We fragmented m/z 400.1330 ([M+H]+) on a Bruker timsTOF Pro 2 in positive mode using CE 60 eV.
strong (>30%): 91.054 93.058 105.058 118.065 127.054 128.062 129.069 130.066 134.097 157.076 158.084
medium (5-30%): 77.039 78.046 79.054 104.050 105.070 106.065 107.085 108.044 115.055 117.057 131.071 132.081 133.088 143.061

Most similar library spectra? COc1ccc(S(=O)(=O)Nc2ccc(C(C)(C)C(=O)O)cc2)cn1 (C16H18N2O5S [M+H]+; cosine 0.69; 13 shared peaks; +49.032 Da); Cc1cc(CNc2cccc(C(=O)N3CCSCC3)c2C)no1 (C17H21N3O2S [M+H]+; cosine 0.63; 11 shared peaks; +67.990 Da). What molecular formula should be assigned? C20H21N3O4S. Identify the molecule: 2-methyl-2-{4-[1-(4-methylphenyl)-1H-pyrazole-4-sulfonamido]phenyl}propanoic acid. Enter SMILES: Cc1ccc(-n2cc(S(=O)(=O)Nc3ccc(C(C)(C)C(=O)O)cc3)cn2)cc1.
